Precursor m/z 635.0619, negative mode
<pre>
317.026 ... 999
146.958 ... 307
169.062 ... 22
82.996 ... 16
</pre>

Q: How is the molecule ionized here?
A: [2M-H]-
Q: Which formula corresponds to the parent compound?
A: C11H14N2O5S2
Q: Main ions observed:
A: 146.958 C4H3O2S2-
Q: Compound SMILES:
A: O=C(CNS(=O)(=O)c1cccs1)NC1CC(C(=O)O)C1
Q: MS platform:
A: Bruker timsTOF Pro 2
Q: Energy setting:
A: 40 eV
Q: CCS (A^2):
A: 228.8
